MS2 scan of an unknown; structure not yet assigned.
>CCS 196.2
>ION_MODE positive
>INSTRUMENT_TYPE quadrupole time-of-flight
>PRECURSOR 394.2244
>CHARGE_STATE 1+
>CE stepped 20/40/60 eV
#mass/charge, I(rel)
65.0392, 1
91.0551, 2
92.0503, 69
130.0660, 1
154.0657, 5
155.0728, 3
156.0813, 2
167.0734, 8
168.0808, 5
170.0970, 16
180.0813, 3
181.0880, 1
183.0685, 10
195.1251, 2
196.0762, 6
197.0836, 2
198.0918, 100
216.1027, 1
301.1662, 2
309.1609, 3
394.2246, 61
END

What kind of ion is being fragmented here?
[M+H]+
Identify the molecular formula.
C22H27N5O2
Candidate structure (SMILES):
CN(C)c1noc(C2CCCN(Cc3ccccc3OCc3cccnc3)C2)n1
